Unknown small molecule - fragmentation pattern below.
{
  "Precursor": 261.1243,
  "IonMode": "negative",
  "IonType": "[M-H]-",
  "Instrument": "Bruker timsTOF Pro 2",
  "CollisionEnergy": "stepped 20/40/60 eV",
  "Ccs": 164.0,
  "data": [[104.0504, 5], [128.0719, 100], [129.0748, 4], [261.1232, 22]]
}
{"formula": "C14H18N2O3", "name": "1-[3-(pyridin-4-yl)propanoyl]piperidine-2-carboxylic acid", "smiles": "O=C(O)C1CCCCN1C(=O)CCc1ccncc1"}
